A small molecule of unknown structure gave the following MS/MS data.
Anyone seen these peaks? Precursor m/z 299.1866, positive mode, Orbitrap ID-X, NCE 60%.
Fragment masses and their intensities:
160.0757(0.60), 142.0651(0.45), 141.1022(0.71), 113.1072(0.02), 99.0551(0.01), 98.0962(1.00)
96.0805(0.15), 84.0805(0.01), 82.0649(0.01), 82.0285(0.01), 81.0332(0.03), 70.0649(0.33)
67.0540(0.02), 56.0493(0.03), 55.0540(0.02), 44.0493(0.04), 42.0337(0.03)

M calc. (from [M+H]+): 299.1866 - 1.0073 = 298.1793 Da
Note: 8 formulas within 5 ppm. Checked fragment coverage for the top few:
C17H22N4O -0.1 ppm, 100%
C9H24ClFN8 -1.1 ppm, 60%
C14H23FN4O2 -4.0 ppm, 70%
C12H22F4N4 +4.2 ppm, 48%
Top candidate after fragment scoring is C17H22N4O at -0.1 ppm with RDBE 9.
Main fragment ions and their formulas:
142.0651 C10H8N+, loss of C7H15N3O
141.1022 C7H13N2O+, loss of C10H10N2
98.0962 C6H12N+, loss of C11H11N3O
96.0805 C6H10N+, loss of C11H13N3O
70.0649 C4H8N+, loss of C13H15N3O; pyrrolinium (proline/pyrrolidine immonium)
Suggested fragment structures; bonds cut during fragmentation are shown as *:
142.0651 *Cc1cccc2cccnc12
141.1022 *C(=O)NCC1CCCN1C
98.0962 *CC1CCCN1C
96.0805 *CC1CCCN1C
Result: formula C17H22N4O, SMILES CN1CCCC1CNC(=O)NCc1cccc2cccnc12
